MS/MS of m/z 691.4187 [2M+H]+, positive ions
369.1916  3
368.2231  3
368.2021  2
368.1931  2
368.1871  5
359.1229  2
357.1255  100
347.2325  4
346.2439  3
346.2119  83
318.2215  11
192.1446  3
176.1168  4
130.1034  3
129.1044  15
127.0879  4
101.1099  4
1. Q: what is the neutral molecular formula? C19H27N3O3
2. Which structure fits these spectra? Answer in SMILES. COc1ccc2c(c1)CCCC2CNC(=O)N1CCCNC(=O)C1C
3. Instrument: Bruker timsTOF Pro 2
4. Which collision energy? stepped 20/40/60 eV
5. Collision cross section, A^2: 252.8
